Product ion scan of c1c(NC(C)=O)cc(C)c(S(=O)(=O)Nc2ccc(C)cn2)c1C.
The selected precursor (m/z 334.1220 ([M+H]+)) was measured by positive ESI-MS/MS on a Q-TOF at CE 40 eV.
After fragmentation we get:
[80.0499] 20 C5H6N+; [93.0701] 16; [107.0609] 53 C6H7N2+; [108.0686] 77 C6H8N2+; [120.0813] 100 C8H10N+; [121.0649] 17; [121.0890] 87 C8H11N+; [122.0962] 46 C8H12N+;
[136.0761] 13; [162.0918] 37 C10H12NO+; [164.1077] 22 C10H14NO+; [171.0228] 17
Ion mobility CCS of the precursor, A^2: 181.7
